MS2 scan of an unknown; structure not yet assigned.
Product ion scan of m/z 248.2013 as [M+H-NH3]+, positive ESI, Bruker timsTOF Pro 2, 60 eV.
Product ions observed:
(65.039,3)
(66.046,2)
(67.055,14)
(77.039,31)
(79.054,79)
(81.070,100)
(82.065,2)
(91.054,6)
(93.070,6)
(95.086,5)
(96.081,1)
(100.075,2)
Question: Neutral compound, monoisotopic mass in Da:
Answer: 264.2202
Question: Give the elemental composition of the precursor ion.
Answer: C16H26NO+
Question: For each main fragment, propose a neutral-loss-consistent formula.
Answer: 95.086 C7H11+, 93.070 C7H9+, 91.054 C7H7+, 81.070 C6H9+, 79.054 C6H7+, 77.039 C6H5+, 67.055 C5H7+
Question: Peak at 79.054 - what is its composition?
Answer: C6H7+
Question: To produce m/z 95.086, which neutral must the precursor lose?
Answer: C9H15NO
Question: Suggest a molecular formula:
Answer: C16H28N2O
Question: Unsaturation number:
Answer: 4
Question: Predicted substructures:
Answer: amide; primary amine; piperidine
Question: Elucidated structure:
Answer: NC1CCC(C(=O)N2CCCCC2C2CCC2)CC1
